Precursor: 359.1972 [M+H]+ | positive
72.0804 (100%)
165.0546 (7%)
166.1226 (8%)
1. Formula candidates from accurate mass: C17H27FN2O5 (-1.3 ppm), C20H26N2O4 (+1.9 ppm), C10H24F2N8O4 (+3.0 ppm); 27 CHNOPSFCl formulas within 5 ppm
2. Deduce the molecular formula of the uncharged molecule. C20H26N2O4
3. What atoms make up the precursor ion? C20H27N2O4+
4. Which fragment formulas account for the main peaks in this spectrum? 166.1226 C10H16NO+; 165.0546 C9H9O3+; 72.0804 C4H10N+
5. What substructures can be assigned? amide, methoxy, tertiary amine, benzene ring
6. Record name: Itopride
7. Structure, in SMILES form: COc1ccc(C(=O)NCc2ccc(OCCN(C)C)cc2)cc1OC
8. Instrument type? Orbitrap ID-X
9. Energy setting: NCE 30%
